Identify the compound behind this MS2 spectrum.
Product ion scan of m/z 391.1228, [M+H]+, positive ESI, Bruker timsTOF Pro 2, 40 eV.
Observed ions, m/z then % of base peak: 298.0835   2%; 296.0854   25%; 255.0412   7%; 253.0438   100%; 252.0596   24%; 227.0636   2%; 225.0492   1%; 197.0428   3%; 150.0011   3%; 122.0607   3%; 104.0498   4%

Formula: C21H18N4O2S
Smiles: O=C(NCCn1ccccc1=O)c1cn(-c2ccccc2)nc1-c1cccs1
